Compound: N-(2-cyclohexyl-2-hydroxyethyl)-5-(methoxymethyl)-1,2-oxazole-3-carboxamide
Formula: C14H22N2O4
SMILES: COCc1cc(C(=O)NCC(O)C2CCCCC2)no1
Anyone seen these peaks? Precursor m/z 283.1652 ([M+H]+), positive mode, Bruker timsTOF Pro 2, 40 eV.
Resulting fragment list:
#m/z (Th)  I(rel) [%]
67.055  9
69.032  3
81.070  2
109.100  8
126.053  6
140.035  100
Ion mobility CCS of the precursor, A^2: 169.2
